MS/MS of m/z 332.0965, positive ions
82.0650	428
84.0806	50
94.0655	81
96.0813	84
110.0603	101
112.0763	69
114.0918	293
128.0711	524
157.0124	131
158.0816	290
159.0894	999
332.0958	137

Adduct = [M+H]+
Formula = C14H18FNO5S
Smiles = Cc1ccc(S(=O)(=O)N2CC(C)(C)OCC2C(=O)O)cc1F
Instrument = Bruker timsTOF Pro 2
Collision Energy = 20/40/60 eV combined
Ccs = 172.9
